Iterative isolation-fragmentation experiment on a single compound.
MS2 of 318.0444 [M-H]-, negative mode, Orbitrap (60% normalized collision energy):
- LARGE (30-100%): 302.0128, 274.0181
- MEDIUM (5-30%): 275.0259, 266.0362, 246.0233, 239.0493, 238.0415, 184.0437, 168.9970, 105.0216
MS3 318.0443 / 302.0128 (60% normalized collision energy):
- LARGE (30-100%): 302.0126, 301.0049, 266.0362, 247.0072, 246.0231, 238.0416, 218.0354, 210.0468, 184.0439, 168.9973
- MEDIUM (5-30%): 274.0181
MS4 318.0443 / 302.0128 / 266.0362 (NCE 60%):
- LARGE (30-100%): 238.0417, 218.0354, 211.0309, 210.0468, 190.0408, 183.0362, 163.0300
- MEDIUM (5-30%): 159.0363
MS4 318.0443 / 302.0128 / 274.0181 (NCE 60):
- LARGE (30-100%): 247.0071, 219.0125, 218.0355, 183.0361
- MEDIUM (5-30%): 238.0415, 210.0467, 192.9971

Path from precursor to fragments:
C15H10ClFN3O2-, minus CH4 gives C14H6ClFN3O2-, minus ClH gives C14H5FN3O2-
C15H10ClFN3O2-, minus CH4 gives C14H6ClFN3O2-, minus CO gives C13H6ClFN3O-
Formula	C15H11ClFN3O2
Smiles	COc1cc2ncnc(Nc3ccc(F)c(Cl)c3)c2cc1O
